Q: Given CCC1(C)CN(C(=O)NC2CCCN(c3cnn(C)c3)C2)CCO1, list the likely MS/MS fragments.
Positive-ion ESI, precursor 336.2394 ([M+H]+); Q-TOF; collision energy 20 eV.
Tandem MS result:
x: [130.123,164.119,207.125,336.240]
height: [13,10,100,77]
Ion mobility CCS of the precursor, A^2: 185.6
